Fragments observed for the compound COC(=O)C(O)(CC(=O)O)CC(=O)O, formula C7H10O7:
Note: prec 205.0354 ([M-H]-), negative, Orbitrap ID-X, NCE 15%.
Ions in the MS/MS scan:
big peaks [above 30% of base peak]	111.008 [C5H3O3-]
mid-size peaks [5-30%]	87.008 [C3H3O3-]	143.035 [C6H7O4-]	173.009 [C6H5O6-]	205.035 [C7H9O7-]
